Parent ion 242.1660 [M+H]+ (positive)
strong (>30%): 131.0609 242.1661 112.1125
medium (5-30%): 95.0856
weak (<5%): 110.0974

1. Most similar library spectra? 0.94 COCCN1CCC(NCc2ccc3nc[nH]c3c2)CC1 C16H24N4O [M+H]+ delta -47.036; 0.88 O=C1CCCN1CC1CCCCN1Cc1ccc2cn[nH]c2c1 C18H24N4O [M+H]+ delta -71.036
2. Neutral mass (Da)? 241.1579
3. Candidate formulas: C15H19N3 (+3.4 ppm), C14H24ClN (-4.2 ppm), C9H21F2N3O2 (-6.1 ppm); 4 CHNOPSFCl formulas within 10 ppm
4. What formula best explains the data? C15H19N3
5. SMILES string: c1ccc2c(CN3CCCC3C3CC3)n[nH]c2c1
6. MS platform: Bruker timsTOF Pro 2
7. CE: 20 eV
8. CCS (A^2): 156.5
